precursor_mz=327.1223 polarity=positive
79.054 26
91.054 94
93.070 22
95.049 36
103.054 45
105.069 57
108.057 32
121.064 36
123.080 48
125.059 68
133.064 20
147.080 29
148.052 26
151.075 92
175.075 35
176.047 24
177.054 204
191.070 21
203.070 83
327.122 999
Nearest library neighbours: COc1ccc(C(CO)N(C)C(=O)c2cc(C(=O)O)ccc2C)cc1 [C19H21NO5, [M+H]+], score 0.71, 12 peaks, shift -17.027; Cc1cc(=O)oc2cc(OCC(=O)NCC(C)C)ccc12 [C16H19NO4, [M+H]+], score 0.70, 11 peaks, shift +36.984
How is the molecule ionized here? [M+H]+
Neutral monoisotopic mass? 326.1154
Chemical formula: C19H18O5
Which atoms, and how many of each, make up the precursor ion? C19H19O5+
Groups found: methoxy; benzene ring
What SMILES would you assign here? COc1cccc(OCCOc2ccc3c(C)cc(=O)oc3c2)c1
Instrument: Orbitrap ID-X
CE: NCE 20/45/60 merged
